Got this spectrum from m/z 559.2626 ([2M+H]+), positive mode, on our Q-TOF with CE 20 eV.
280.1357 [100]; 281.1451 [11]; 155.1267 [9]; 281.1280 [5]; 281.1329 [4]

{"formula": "C15H18FNO3"}
